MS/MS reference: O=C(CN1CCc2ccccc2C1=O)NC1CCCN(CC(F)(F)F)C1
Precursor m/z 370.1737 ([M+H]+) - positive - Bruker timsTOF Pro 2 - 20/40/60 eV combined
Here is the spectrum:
91.055 2
119.050 3 C8H7O+
130.066 8 C9H8N+
132.081 6 C9H10N+
145.053 6 C9H7NO+
160.076 100
188.072 62 C11H10NO2+
370.174 5 C18H23F3N3O2+
Collision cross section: 180.8
